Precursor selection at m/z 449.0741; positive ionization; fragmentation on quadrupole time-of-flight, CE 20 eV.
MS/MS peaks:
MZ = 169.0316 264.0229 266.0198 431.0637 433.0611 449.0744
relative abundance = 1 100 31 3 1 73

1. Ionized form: [M+H]+
2. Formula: C21H18ClFN2O4S
3. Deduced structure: CS(=O)(=O)c1ccc(CNC(=O)c2cn(C3CC3)c3cc(Cl)c(F)cc3c2=O)cc1
